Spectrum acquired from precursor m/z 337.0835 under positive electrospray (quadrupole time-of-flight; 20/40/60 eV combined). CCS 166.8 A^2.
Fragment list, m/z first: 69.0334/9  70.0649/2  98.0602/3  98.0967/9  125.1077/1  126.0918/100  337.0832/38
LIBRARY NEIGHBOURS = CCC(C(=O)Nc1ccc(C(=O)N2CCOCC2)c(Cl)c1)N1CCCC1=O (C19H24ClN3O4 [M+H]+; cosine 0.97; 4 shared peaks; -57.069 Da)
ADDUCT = [M+H]+
NEUTRAL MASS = 336.0755
FORMULA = C13H15F3N2O3S
SMILES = CC(CN1CCCC1=O)NS(=O)(=O)c1cc(F)c(F)cc1F
NAME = 2,4,5-trifluoro-N-[1-(2-oxopyrrolidin-1-yl)propan-2-yl]benzene-1-sulfonamide
